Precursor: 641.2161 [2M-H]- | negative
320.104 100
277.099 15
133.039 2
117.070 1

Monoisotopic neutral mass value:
321.1113
Molecular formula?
C18H15N3O3
Structure, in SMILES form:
O=C(Nc1ccc(-c2noc(=O)[nH]2)cc1)C1CC1c1ccccc1
Which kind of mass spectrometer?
Bruker timsTOF Pro 2
CE:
stepped 20/40/60 eV
Collision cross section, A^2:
261.0
